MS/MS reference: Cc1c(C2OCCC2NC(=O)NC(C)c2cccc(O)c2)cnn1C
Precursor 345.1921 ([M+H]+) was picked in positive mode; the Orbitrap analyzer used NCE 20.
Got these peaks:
m/z 97.076 2 [C5H9N2+]; 129.066 9 [C5H9N2O2+]; 164.118 3 [C9H14N3+]; 165.102 2 [C9H13N2O+]; 182.129 100 [C9H16N3O+]; 225.135 17 [C10H17N4O2+]; 249.124 5 [C13H17N2O3+].
